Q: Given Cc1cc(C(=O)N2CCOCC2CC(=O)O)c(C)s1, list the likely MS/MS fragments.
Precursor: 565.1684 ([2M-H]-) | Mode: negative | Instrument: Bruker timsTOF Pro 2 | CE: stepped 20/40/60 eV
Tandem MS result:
**intense (over 30%)** 282.0810 [C13H16NO4S-]
**moderate (5 to 30%)** 238.0910 [C12H16NO2S-]
**faint (up to 5%)** 111.0278 [C6H7S-]
Ion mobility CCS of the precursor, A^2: 226.3
